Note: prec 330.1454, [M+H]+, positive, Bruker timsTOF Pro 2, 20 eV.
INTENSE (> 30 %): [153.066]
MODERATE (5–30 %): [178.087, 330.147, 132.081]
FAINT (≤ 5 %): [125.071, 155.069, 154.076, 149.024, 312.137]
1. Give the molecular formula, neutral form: C17H19N3O4
2. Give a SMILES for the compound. Cc1noc(CCCC(=O)N2Cc3ccccc3CC2C(=O)O)n1
